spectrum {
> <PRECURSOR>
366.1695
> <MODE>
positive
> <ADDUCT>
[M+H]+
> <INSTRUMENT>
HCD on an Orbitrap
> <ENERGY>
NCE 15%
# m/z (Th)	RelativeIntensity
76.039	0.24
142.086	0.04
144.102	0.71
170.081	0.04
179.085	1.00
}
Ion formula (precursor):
C22H24NO4+
What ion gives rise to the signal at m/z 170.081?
C8H12NO3+
Predicted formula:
C22H23NO4
Q: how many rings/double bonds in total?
12
Name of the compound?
N-Fmoc-N-cyclopentylglycine
What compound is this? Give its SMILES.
O=C(O)CN(C(=O)OCC1c2ccccc2-c2ccccc21)C1CCCC1
